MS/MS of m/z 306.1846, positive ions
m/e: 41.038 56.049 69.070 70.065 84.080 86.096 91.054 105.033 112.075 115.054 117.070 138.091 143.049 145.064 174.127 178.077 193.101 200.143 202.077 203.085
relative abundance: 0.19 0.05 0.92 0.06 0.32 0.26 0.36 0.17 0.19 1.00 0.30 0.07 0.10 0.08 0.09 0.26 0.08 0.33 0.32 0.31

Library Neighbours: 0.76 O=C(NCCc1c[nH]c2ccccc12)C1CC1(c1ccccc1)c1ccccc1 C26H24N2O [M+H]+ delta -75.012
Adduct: [M+H]+
Formula: C21H23NO
Fragments: 203.085 C16H11+; 202.077 C16H10+; 200.143 C14H18N+; 117.070 C9H9+; 115.054 C9H7+; 91.054 C7H7+; 84.080 C5H10N+; 69.070 C5H9+
Rdbe: 11
Smiles: O=C(C1CC1(c1ccccc1)c1ccccc1)N1CCCCC1
Name: 1-[(2,2-diphenylcyclopropyl)carbonyl]piperidine
Instrument: Orbitrap ID-X
Collision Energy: 60% (normalized)
